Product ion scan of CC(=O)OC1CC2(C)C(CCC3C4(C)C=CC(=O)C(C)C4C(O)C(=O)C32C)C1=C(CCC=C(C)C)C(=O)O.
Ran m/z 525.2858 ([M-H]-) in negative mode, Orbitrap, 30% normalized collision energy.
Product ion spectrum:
59.014 <100> [C2H3O2-]  421.273 <77> [C28H37O3-]  121.066 <67> [C8H9O-]  465.263 <65> [C29H37O5-]  203.071 <39> [C12H11O3-]
406.251 <39> [C27H34O3-]
